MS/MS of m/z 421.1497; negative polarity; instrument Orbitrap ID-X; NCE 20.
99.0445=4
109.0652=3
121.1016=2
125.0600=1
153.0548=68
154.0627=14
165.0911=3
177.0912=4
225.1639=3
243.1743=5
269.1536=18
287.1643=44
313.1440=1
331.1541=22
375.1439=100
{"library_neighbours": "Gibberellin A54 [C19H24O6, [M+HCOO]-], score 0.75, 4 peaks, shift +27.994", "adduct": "[M+HCOO]-", "neutral_mass": "376.1522", "candidate_formulas": "C20H24O7 (-1.9 ppm), C17H24F3N2O2P (-3.3 ppm), C13H24N6O5S (-3.7 ppm), C14H29ClO9 (+4.0 ppm), C15H26FN4O2PS (+4.5 ppm); 55 CHNOPSFCl formulas within 5 ppm", "formula": "C20H24O7", "fragments": "375.1439 C20H23O7-, 331.1541 C19H23O5-, 287.1643 C18H23O3-, 269.1536 C18H21O2-, 243.1743 C17H23O-, 154.0627 C8H10O3-, 153.0548 C8H9O3-, 99.0445 C5H7O2-", "neutral_losses": "CH2O2 (formic acid from the adduct) to 375.1439", "smiles": "C(C=CC1(C)OC(=O)C23CC=C(C(=O)O)CCC2(O)C1CC3)=C(C)C(=O)O", "name": "Demethoxydeacetoxypseudolaric acid b"}
